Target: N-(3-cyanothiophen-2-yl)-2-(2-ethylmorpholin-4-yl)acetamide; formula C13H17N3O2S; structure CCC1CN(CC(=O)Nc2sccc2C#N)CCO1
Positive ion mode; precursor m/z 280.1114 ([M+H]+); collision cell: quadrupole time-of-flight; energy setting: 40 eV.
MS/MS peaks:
medium, 5-30%: 72.081 [C4H10N+] 74.060 [C3H8NO+] 82.065 [C5H8N+] 84.081 [C5H10N+] 85.052 [C4H7NO+] 86.060 [C4H8NO+] 98.097 [C6H12N+] 99.068 [C5H9NO+] 110.097 [C7H12N+] 137.017 [C6H5N2S+] 151.033 [C7H7N2S+] | strong, >30%: 128.107 [C7H14NO+]
CCS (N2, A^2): 164.7
